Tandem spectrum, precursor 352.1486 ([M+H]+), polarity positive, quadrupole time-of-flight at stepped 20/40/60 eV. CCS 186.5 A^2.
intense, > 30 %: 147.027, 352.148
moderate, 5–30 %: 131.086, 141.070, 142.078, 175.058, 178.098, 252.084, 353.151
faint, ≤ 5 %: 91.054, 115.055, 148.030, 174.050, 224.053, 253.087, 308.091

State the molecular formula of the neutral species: C20H21N3OS
What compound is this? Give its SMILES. CCc1n[nH]c(=O)c(-c2nc(-c3ccc4c(c3)CCC4)cs2)c1CC
